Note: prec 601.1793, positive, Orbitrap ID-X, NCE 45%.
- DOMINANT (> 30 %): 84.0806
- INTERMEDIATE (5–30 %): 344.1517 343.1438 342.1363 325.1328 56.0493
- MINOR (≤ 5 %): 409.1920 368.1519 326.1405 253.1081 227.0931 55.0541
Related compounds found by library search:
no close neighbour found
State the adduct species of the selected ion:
[M+H]+
Provide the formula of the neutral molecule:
C31H29ClN6O3S
Are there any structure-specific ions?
84.0806 = tetrahydropyridinium (piperidine type)
Exam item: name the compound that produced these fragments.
Kira8
Predicted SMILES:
c1cc2c(NS(=O)(=O)c3ccccc3Cl)cccc2c(Oc2ncccc2-c2ccnc(NC3CCCNC3)n2)c1C
